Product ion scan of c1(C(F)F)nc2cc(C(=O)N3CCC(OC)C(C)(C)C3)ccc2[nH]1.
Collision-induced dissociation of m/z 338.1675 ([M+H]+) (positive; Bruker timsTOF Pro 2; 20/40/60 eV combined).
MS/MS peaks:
M/Z & Relative \\
112.112 & 32 \\
116.037 & 28 \\
117.045 & 90 \\
140.031 & 28 \\
144.139 & 40 \\
147.036 & 40 \\
167.042 & 255 \\
175.031 & 67 \\
195.038 & 999 \\
306.141 & 47 \\
338.168 & 311 \\
